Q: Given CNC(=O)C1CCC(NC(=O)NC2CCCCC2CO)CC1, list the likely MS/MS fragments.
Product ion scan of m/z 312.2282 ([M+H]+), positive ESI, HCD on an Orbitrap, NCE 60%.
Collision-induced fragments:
# abundant [above 30% of base peak]
58.0285 [C2H4NO+],95.0851 [C7H11+]
# less abundant [5-30%]
55.0540 [C4H7+],67.0539 [C5H7+],81.0695 [C6H9+],83.0852 [C6H11+],126.0909 [C7H12NO+],130.1223 [C7H16NO+],140.1067 [C8H14NO+]
# low abundance [below 5%]
93.0695 [C7H9+]
